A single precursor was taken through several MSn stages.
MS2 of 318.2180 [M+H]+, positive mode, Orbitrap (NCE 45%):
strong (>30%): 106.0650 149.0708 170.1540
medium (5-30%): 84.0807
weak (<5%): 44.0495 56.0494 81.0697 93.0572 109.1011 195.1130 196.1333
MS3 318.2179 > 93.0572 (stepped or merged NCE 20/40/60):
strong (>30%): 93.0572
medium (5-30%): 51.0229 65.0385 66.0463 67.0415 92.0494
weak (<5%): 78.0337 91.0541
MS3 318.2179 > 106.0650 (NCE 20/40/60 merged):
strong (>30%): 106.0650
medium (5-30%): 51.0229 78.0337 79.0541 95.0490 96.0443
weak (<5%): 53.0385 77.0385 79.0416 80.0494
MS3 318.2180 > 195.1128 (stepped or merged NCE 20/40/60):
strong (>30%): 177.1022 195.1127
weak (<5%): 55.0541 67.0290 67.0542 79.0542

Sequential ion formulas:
C18H28N3O2+ -(C12H21N2O2)-> C6H7N+
C18H28N3O2+ -(C11H20N2O2)-> C7H8N+
C18H28N3O2+ -(C8H13N)-> C10H15N2O2+
FORMULA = C18H27N3O2
SMILES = C1CN(C(=O)NCCc2cccnc2)CCC1C1CCOCC1
